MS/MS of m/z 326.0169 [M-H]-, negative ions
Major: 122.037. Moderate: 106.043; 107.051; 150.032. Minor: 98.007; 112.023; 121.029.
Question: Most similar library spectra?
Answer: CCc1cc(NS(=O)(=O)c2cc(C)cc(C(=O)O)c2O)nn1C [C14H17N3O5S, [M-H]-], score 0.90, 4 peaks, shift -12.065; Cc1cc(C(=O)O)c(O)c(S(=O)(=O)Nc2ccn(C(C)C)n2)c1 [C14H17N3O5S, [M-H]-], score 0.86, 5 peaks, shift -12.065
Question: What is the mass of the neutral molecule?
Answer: 327.0235
Question: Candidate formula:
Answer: C13H13NO5S2
Question: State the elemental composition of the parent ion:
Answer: C13H12NO5S2-
Question: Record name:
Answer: 2-hydroxy-5-methyl-3-[(4-methylthiophen-3-yl)sulfamoyl]benzoic acid
Question: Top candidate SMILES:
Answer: Cc1cc(C(=O)O)c(O)c(S(=O)(=O)Nc2cscc2C)c1
Question: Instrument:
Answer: Bruker timsTOF Pro 2
Question: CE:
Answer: 60 eV
Question: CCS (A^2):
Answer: 166.6
